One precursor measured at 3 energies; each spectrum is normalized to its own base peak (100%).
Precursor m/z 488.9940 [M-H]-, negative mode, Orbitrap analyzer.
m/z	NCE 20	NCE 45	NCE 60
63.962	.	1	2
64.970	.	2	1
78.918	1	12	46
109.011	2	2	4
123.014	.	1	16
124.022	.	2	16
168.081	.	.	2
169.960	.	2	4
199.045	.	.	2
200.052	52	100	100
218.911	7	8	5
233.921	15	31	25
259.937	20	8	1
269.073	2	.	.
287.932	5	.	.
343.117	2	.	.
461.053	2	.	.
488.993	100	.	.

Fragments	124.022 C6H6NS-; 123.014 C6H5NS-; 78.918 Br-
Formula	C21H19BrN2O3S2
Smiles	CC(NS(=O)(=O)c1ccc(Br)cc1)C(=O)Nc1ccccc1Sc1ccccc1
